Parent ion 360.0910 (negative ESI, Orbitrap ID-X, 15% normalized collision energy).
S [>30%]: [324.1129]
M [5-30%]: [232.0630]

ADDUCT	[M+Cl]-
FORMULA	C21H15N3O
SMILES	C(=Nc1ccccc1C(=O)Nc1ccccc1)c1ccc(C#N)cc1
NAME	2-[(4-cyanobenzylidene)amino]-N-phenylbenzamide
